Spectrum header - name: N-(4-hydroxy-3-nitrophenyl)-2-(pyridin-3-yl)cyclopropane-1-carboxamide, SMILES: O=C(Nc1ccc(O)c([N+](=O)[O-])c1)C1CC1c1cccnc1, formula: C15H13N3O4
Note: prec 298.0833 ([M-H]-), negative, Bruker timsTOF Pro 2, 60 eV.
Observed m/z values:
INTENSE	163.014 / 152.023 / 150.018 / 133.016 / 122.025 / 94.029
MODERATE	175.027 / 116.050 / 108.024 / 106.030 / 95.014 / 78.036
